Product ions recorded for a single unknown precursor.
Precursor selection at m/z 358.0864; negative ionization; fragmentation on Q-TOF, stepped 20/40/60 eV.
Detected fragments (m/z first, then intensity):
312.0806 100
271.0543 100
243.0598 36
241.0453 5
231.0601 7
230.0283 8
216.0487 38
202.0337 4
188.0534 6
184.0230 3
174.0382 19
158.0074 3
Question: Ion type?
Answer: [M+HCOO]-
Question: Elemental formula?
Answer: C16H15N3O2S
Question: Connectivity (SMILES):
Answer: Cc1nc(-c2ccc(C(=O)N3CC(O)(CC#N)C3)cc2)cs1
